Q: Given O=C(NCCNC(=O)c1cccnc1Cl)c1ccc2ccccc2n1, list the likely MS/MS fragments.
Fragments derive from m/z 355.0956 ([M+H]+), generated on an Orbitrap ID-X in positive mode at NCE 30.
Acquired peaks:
strong (>30%): 183.0316 [C8H8ClN2O+] 199.0862 [C12H11N2O+]
medium (5-30%): 198.1022 [C12H12N3+] 146.0597 173.0707 [C10H9N2O+] 139.9894 [C6H3ClNO+] 174.0546 355.0952 [C18H16ClN4O2+] 337.0848 [C18H14ClN4O+] 182.0477 [C8H9ClN3+]
weak (<5%): 44.0493 [C2H6N+]
